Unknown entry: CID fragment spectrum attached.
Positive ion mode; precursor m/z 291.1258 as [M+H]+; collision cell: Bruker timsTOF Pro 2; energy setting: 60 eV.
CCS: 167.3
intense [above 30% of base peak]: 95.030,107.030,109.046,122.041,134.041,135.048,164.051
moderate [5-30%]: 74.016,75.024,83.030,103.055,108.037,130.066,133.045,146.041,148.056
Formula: C14H15FN4O2
Smiles: n1nc(C(=O)N2CCOCC2C)cn1-c1ccc(F)cc1
Name: 4-[1-(4-fluorophenyl)-1H-1,2,3-triazole-4-carbonyl]-3-methylmorpholine
